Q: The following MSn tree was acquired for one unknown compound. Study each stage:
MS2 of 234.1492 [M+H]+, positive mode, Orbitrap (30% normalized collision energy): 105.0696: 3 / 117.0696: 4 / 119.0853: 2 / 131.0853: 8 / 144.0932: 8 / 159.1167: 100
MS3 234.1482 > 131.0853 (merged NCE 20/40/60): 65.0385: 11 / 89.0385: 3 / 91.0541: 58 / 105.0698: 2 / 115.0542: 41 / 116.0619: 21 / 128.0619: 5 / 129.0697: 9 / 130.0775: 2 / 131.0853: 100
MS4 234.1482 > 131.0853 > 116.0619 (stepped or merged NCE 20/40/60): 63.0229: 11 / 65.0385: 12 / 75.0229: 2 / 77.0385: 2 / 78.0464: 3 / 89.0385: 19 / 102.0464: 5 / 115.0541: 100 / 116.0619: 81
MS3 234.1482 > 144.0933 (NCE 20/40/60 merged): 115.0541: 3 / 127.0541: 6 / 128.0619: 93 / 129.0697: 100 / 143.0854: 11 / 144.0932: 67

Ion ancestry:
C14H20NO2+ -(C4H9NO2)-> C10H11+ -(CH3)-> C9H8+
C14H20NO2+ -(C3H8NO2)-> C11H12+
FORMULA: C14H19NO2
SMILES: Cc1cccc(C2CCCN2CC(=O)O)c1C
